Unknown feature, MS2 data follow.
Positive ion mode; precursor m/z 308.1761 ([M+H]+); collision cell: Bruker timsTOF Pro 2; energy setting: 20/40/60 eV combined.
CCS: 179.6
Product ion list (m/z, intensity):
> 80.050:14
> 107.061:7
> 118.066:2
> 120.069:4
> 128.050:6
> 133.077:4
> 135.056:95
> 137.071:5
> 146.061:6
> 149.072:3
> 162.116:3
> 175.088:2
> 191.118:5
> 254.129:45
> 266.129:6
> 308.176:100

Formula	C19H21N3O
Groups	amide, aniline nitrogen, benzene ring, pyridine
Smiles	CN(CC1CC1)c1ccc(C(=O)N2CCc3ccccc32)cn1
